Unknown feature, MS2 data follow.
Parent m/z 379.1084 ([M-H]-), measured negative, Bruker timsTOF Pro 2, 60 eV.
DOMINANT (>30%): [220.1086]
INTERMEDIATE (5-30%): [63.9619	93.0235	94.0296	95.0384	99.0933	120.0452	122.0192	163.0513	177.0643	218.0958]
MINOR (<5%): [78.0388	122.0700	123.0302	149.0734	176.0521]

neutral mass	380.1154
precursor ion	C16H19N4O5S-
formula	C16H20N4O5S
groups	amide, phenol, sulfonamide, pyridine
smiles	Cc1noc(C)c1S(=O)(=O)N1CCCN(C(=O)c2ccc(O)nc2)CC1
